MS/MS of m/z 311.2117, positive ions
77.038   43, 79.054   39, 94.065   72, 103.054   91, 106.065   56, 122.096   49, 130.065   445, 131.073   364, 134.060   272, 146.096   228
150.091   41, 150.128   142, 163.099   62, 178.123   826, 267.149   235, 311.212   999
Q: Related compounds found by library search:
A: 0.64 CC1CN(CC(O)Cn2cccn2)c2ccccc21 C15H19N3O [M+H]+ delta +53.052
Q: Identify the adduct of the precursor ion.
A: [M+H]+
Q: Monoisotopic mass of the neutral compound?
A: 310.2045
Q: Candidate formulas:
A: C20H26N2O (-0.3 ppm), C10H24F2N8O (+1.0 ppm), C12H28ClFN6 (-1.2 ppm), C17H27FN2O2 (-4.0 ppm), C13H23FN8 (+4.7 ppm); 7 CHNOPSFCl formulas within 5 ppm
Q: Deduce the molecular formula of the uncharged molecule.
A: C20H26N2O
Q: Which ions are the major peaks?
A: 267.149 C17H19N2O+; 150.128 C10H16N+; 146.096 C10H12N+; 134.060 C8H8NO+; 131.073 C9H9N+; 130.065 C9H8N+; 103.054 C8H7+; 94.065 C6H8N+
Q: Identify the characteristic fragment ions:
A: 77.038 = phenyl
Q: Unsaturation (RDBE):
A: 9
Q: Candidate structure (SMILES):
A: CCN(CC)c1ccc(C=Nc2c(C)cc(C)cc2C)c(O)c1
Q: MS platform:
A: Orbitrap ID-X, MSn scans merged into one pseudo-MS2
Q: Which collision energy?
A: merged NCE 20/40/60
